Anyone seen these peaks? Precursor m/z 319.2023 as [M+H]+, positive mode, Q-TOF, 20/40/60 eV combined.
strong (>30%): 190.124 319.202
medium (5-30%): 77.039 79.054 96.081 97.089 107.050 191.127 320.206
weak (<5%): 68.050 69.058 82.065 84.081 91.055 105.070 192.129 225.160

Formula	C18H26N2O3
Smiles	O=C(CN1CCCC1COc1ccccc1)NCC1CCCO1
